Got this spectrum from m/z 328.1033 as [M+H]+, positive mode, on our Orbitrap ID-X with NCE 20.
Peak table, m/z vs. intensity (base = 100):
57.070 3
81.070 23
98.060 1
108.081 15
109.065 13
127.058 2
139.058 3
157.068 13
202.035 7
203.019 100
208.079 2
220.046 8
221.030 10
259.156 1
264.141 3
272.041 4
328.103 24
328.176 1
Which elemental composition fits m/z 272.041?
C11H14NO3S2+
Neutral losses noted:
C4H8 (butene) to 272.041
Diagnostic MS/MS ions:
57.070 = butyl cation
Which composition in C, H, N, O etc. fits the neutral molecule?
C15H21NO3S2
DBE:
6
List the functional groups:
amide; sulfonamide; thiophene
In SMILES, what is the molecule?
CC(C)(C)c1ccc(S(=O)(=O)NC(=O)C2CC=CCC2)s1
